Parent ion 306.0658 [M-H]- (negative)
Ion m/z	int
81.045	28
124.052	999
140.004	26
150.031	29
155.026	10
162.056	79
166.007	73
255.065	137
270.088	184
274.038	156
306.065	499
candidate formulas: C7H20Cl2N5O2P (-0.3 ppm), C14H14ClN3O3 (+2.3 ppm), C11H21Cl2F2NS (-3.0 ppm), C8H16ClF2N3O5 (-5.1 ppm); 60 CHNOPSFCl formulas within 10 ppm
formula: C14H14ClN3O3
neutral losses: CH4O (methanol) to 274.038, ClH (hydrogen chloride) to 270.088
smiles: COc1cccc(Cl)c1CC(=O)Nc1cc(C)[nH]c(=O)n1
instrument: Bruker timsTOF Pro 2
collision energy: 20 eV
ccs: 171.8
